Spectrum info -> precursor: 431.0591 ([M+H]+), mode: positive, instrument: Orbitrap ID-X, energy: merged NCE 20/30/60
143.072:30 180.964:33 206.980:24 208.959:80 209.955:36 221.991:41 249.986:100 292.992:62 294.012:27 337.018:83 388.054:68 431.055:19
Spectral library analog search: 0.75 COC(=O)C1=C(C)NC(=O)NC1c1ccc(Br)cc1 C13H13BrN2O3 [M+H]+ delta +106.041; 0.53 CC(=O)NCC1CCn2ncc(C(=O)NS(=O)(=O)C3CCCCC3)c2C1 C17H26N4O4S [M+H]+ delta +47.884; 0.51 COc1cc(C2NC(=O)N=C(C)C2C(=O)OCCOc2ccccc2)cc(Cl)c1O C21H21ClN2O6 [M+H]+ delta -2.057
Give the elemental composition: C20H19BrN2O4
Output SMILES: CC1=C(C(=O)OCCOc2ccccc2)C(c2ccc(Br)cc2)NC(=O)N1
Structure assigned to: 2-phenoxyethyl 4-(4-bromophenyl)-6-methyl-2-oxo-1,2,3,4-tetrahydropyrimidine-5-carboxylate
